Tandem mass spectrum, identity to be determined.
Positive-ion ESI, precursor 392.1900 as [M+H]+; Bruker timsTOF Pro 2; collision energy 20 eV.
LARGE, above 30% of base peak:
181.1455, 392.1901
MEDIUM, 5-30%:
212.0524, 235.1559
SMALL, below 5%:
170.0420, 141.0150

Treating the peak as [M+H]+ leaves a neutral of 392.1900 - 1.0073 = 391.1827 Da.
Elemental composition C19H23F2N5O2 (+1.9 ppm, RDBE 10), picked from 79 formulas within 10 ppm.
Here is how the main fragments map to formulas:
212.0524 C10H8F2NO2+, loss of C9H16N4
170.0420 C8H6F2NO+, loss of C11H18N4O
Fragmentation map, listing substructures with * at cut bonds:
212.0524 *C(=O)CCNC(=O)c1ccc(F)cc1F
170.0420 *CNC(=O)c1ccc(F)cc1F
Identified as C(=O)(CCNC(=O)c1ccc(F)cc1F)N1CCC(c2n[nH]c(CC)n2)CC1 (molecular formula C19H23F2N5O2).
